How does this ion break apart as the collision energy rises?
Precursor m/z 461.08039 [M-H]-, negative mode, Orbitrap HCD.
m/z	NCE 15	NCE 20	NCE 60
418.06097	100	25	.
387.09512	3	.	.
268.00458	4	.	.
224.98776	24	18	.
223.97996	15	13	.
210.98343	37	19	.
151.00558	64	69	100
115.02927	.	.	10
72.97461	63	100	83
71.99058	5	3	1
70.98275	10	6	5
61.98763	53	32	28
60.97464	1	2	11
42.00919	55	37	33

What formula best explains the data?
C19H19ClN6O4S
Annotation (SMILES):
COc1ccc(C=NNC(=O)CSc2nnnn2-c2ccc(Cl)cc2)c(OC)c1OC
